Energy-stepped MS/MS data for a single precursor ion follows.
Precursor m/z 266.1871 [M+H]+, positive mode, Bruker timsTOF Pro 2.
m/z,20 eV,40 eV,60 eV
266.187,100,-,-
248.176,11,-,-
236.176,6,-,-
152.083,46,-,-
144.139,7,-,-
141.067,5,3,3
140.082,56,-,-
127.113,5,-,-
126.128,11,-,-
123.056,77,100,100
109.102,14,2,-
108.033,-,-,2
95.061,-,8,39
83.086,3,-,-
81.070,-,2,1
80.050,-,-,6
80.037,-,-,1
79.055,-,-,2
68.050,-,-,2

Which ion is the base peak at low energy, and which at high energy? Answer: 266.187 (C14H24N3O2+) and 123.056 (C6H7N2O+), respectively.
Formula: C14H23N3O2
Smiles: CCc1nc(C(=O)NCC2CCOC2C(C)C)c[nH]1
Name: 2-ethyl-N-{[(2R,3R)-2-(propan-2-yl)oxolan-3-yl]methyl}-1H-imidazole-4-carboxamide
